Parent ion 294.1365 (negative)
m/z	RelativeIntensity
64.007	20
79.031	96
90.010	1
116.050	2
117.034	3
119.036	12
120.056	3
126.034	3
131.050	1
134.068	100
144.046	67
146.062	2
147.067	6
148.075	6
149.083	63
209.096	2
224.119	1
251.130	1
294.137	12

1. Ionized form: [M-H]-
2. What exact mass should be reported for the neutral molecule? 295.1433
3. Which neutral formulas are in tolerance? C16H17N5O (+1.6 ppm), C8H18F5N5O (+2.1 ppm), C8H21N7O3S (+3.8 ppm), C13H21N5OS (-9.8 ppm); 20 CHNOPSFCl formulas within 10 ppm
4. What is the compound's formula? C16H17N5O
5. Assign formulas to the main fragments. 149.083 C7H9N4-, 148.075 C9H10NO-, 147.067 C7H7N4-, 144.046 C9H6NO-, 119.036 C5H3N4-
6. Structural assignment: c12ccccc1CC2C(=O)Nc1n[nH]c2c1c(CC)nn2C
7. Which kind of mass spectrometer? Bruker timsTOF Pro 2
8. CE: stepped 20/40/60 eV
9. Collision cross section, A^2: 177.5
